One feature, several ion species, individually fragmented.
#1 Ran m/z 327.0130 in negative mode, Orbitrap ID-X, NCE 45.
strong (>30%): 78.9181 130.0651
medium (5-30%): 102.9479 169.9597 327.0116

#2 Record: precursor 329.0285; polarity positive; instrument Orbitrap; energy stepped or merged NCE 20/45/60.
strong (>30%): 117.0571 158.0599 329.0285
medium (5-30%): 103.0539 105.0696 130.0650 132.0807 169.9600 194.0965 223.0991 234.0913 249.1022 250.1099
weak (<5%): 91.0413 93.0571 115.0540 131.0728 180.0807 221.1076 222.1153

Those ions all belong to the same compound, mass 328.0203 from 327.0130 as [M-H]-, 328.0212 from 329.0285 as [M+H]+.
1. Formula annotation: C16H13BrN2O
2. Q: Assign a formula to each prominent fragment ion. from the [M-H]- precursor, 169.9597 C6H5BrN-, 130.0651 C9H8N-, 78.9181 Br-
3. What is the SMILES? Cc1ccc(C2C=NN(c3ccc(Br)cc3)C2=O)cc1
4. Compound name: 2-(4-bromophenyl)-4-(4-methylphenyl)-2,4-dihydro-3H-pyrazol-3-one
